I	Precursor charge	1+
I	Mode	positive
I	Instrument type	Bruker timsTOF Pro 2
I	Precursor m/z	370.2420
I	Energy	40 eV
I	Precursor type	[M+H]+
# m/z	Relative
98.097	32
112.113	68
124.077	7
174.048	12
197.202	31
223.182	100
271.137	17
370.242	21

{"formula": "C18H29F2N5O", "smiles": "CC1CCN(CC2CCCN(C(=O)Nc3cnn(CC(F)F)c3)C2)CC1"}
